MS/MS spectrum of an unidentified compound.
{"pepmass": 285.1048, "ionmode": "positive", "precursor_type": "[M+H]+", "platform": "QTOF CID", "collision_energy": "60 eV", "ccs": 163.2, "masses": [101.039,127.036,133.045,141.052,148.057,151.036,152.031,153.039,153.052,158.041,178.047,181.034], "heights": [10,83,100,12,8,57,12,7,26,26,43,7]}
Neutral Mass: 284.0972
Fragments: 178.047 C10H6F2N+, 153.052 C9H7F2+, 153.039 C8H5F2N+, 152.031 C8H4F2N+, 151.036 C9H5F2+, 141.052 C8H7F2+, 127.036 C7H5F2+, 101.039 C8H5+
Formula: C13H14F2N2O3
Rdbe: 7
Groups: carboxylic acid; urea; benzene ring; aryl fluoride
Smiles: C(=O)(NCCC(=O)O)N1CCc2c(F)cc(F)cc2C1
